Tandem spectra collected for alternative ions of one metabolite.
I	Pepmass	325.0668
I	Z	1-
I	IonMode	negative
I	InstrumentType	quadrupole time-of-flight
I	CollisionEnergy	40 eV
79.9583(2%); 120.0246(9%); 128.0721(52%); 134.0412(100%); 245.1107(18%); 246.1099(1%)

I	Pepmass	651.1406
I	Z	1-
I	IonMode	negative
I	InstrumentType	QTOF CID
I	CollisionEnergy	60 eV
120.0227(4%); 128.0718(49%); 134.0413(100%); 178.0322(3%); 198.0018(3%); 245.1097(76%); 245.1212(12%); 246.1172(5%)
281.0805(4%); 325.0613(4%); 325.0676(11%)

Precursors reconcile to 326.0741 from 325.0668 as [M-H]-, 326.0739 from 651.1406 as [2M-H]-.
FORMULA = C14H15FN2O4S
FRAGMENTS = from the [M-H]- precursor, 134.0412 C8H5FN-; 128.0721 C6H10NO2-; 120.0246 C7H3FN-
SMILES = N#Cc1cc(F)ccc1CS(=O)(=O)N1CCCCC1C(=O)O
